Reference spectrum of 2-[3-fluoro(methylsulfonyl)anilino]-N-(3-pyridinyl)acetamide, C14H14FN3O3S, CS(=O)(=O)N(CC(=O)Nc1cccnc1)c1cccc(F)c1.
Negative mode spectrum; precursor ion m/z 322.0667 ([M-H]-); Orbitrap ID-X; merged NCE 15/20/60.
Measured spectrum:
MZ           Abundance
60.975       3
63.962       6
78.985       16
93.045       88
95.030       6
110.041      10
150.036      4
164.051      2
228.013      10
242.073      18
244.088      100
322.066      13
